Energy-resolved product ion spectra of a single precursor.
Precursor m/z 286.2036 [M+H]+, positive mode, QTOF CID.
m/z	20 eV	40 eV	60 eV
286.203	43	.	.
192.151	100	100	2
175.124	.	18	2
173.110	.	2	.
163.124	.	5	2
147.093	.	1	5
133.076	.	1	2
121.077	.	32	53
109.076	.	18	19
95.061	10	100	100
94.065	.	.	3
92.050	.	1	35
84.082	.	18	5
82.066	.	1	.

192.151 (C11H18N3+) is most intense at low collision energy but is overtaken by 95.061 (C5H7N2+) at high collision energy.
Interpreted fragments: 192.151 C11H18N3+, 175.124 C11H15N2+, 121.077 C7H9N2+, 109.076 C6H9N2+, 95.061 C5H7N2+, 92.050 C6H6N+, 84.082 C5H10N+. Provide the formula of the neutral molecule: C16H23N5. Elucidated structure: Cc1ccnc(NCC2CCN(Cc3c[nH]nc3C)C2)c1. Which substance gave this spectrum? 4-methyl-N-({1-[(3-methyl-1H-pyrazol-4-yl)methyl]pyrrolidin-3-yl}methyl)pyridin-2-amine.
